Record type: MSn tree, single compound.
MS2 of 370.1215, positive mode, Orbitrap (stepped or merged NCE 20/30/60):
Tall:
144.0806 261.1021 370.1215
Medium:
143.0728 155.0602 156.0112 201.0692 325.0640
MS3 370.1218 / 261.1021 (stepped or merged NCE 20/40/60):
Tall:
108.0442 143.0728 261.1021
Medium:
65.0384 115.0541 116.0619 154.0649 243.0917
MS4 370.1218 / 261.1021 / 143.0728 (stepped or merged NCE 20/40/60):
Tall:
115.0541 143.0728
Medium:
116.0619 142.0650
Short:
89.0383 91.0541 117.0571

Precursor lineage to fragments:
C19H20N3O3S+, minus C2H7NO2S gives C17H13N2O+, minus C7H4NO gives C10H9N+
{"adduct": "[M+H]+", "formula": "C19H19N3O3S", "smiles": "CCNS(=O)(=O)c1ccc(NC(=O)Nc2cccc3ccccc23)cc1"}
